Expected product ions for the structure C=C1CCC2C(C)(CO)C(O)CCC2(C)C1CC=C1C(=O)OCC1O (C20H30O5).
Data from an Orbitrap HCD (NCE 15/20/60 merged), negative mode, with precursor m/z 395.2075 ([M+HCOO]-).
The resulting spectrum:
44.998	100	CHO2-
331.189	53	C20H27O4-
287.200	25	C19H27O2-
395.205	16
349.199	12	C20H29O5-
